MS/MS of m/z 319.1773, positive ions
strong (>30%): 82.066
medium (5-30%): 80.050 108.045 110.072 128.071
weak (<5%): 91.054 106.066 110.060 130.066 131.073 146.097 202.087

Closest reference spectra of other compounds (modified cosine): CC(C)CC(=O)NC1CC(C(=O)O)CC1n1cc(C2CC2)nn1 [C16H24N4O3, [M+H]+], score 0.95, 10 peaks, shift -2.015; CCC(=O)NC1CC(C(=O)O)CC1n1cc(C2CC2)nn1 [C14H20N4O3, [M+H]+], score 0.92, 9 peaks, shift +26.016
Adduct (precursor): [M+H]+
Top-ranked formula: C16H22N4O3
Annotate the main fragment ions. 131.073 C9H9N+; 128.071 C6H10NO2+; 110.072 C5H8N3+; 110.060 C6H8NO+; 108.045 C6H6NO+; 82.066 C5H8N+; 80.050 C5H6N+
Proposed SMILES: O=C(CC1CC1)NC1CC(C(=O)O)CC1n1cc(C2CC2)nn1
Instrument: Bruker timsTOF Pro 2
CE: 60 eV
Collision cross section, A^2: 172.0
